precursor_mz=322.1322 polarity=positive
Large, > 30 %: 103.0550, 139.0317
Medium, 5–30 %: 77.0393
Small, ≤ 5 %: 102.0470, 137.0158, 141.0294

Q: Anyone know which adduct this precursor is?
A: [M+H]+
Q: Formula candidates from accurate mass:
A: C11H17F2N5O4 (+0.2 ppm), C16H20ClN3O2 (+1.6 ppm), C9H16F5N5O2 (+7.8 ppm), C11H17F6N3O (-8.3 ppm); 45 CHNOPSFCl formulas within 10 ppm
Q: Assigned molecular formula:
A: C16H20ClN3O2
Q: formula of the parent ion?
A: C16H21ClN3O2+
Q: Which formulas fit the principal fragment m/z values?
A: 139.0317 C8H8Cl+; 103.0550 C8H7+; 102.0470 C8H6+; 77.0393 C6H5+
Q: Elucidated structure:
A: Cc1cccc(Cl)c1CN1CC(O)C(Oc2cnn(C)c2)C1
Q: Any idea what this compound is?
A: (3R,4R)-1-[(2-chloro-6-methylphenyl)methyl]-4-[(1-methyl-1H-pyrazol-4-yl)oxy]pyrrolidin-3-ol
Q: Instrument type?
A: Bruker timsTOF Pro 2
Q: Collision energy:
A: 60 eV
Q: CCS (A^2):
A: 174.4
